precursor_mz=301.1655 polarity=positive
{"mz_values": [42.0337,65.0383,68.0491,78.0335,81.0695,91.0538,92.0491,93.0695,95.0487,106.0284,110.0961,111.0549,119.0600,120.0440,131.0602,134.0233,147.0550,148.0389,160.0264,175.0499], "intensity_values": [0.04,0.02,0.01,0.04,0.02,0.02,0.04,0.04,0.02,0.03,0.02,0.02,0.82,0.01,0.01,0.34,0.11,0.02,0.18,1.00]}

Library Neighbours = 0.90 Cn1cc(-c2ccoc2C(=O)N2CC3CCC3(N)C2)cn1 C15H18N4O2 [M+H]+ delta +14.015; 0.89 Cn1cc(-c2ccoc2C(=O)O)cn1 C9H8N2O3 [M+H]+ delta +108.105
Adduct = [M+H]+
Candidate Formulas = C12H25FO7 (-0.7 ppm), C8H24N6O4S (+0.8 ppm), C16H20N4O2 (-1.3 ppm), C15H24O6 (+3.1 ppm), C11H23F3N4S (-4.4 ppm); 14 CHNOPSFCl formulas within 5 ppm
Formula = C16H20N4O2
Name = 2-[3-(1-methyl-1H-pyrazol-4-yl)furan-2-carbonyl]-octahydrocyclopenta[c]pyrrol-3a-amine
Smiles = Cn1cc(-c2ccoc2C(=O)N2CC3CCCC3(N)C2)cn1
Instrument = Orbitrap ID-X
Collision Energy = NCE 60
